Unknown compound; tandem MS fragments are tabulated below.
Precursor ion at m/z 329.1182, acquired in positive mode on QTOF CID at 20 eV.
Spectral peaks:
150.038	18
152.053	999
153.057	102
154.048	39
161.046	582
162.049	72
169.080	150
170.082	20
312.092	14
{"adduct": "[M+H]+", "formula": "C15H16N6OS", "smiles": "C1CC1C(NC(=O)Nc1nnc2ccccn12)c1nc(C)cs1"}
